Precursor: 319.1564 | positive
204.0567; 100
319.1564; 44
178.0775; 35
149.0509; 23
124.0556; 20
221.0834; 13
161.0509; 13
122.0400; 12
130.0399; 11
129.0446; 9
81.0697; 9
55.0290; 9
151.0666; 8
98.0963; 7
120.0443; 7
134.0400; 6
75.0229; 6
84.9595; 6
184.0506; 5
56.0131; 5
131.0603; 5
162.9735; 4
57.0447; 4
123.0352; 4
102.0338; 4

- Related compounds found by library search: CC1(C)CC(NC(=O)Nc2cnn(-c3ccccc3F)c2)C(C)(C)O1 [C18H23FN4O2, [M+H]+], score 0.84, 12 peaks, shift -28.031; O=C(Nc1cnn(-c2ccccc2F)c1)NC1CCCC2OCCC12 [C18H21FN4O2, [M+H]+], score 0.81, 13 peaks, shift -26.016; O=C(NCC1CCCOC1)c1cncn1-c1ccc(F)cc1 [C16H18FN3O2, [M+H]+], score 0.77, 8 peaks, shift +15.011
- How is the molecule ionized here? [M+H]+
- Molecular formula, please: C16H19FN4O2
- Write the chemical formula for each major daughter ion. 221.0834 C10H10FN4O+; 204.0567 C10H7FN3O+; 178.0775 C9H9FN3+; 161.0509 C9H6FN2+; 120.0443 C7H6NO+; 98.0963 C6H12N+; 81.0697 C6H9+; 55.0290 C2H3N2+
- Which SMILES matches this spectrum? O=C(Nc1cnn(-c2ccccc2F)c1)NC1CCC(O)CC1
- Instrument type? Orbitrap ID-X, MSn scans merged into one pseudo-MS2
- Which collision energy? stepped or merged NCE 20/30/40/60
